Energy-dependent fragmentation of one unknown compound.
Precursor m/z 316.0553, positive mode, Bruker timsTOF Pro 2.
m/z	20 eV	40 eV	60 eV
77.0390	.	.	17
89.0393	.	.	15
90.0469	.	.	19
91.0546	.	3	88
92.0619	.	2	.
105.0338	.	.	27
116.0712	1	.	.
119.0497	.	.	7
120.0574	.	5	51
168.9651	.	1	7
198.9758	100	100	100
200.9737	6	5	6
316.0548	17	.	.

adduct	[M+H]+
formula	C13H18BrNO3
smiles	COc1ccc(CN2CC(O)CC2CO)c(Br)c1
name	(3R,5S)-1-[(2-bromo-4-methoxyphenyl)methyl]-5-(hydroxymethyl)pyrrolidin-3-ol
